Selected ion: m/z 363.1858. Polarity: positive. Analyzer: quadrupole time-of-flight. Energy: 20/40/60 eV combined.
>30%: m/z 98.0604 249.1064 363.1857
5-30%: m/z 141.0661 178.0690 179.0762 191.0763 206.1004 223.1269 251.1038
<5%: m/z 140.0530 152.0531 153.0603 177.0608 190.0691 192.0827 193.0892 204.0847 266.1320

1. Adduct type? [M+H]+
2. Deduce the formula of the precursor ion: C18H27N4O2S+
3. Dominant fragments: 249.1064 C13H17N2OS+, 206.1004 C12H16NS+, 98.0604 C5H8NO+
4. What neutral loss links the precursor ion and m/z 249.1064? C5H10N2O
5. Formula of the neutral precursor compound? C18H26N4O2S
6. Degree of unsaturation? 8
7. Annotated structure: CN1CC(NC(=O)N2CCC(c3nc4c(s3)CCCC4)CC2)CC1=O
